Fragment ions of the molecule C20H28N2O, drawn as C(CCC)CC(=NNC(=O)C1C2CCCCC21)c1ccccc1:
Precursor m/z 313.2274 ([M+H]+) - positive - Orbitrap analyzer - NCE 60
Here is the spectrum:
43.0543:8 [C3H7+]|55.0543:18 [C4H7+]|81.0700:11 [C6H9+]|91.0544:16 [C7H7+]|95.0493:19 [C6H7O+]|95.0857:13 [C7H11+]|104.0497:100 [C7H6N+]|120.0811:8 [C8H10N+]|129.0702:9 [C10H9+]|132.0812:22 [C9H10N+]|150.1031:9|174.1285:12 [C12H16N+]
